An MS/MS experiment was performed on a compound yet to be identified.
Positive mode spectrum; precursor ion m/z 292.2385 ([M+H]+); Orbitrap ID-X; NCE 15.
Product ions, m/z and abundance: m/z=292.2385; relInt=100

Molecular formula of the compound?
C17H29N3O
Groups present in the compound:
tertiary amine, urea, pyrrolidine
Tentative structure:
O=C(NCC12CCC(CC1)C2)N1CCC(N2CCCC2)C1
